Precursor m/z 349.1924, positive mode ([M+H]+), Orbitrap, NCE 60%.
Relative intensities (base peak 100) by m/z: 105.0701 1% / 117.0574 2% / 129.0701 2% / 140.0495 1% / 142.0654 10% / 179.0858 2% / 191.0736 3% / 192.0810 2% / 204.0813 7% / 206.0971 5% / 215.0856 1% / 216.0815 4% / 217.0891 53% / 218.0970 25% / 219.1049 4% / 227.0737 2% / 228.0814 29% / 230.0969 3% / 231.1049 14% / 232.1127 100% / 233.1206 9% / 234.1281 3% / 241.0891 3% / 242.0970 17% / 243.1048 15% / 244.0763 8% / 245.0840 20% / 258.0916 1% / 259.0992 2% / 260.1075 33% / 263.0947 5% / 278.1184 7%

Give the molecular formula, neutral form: C22H24N2O2
Substance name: Acrivastine
Structure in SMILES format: Cc1ccc(C(=CCN2CCCC2)c2cccc(C=CC(=O)O)n2)cc1
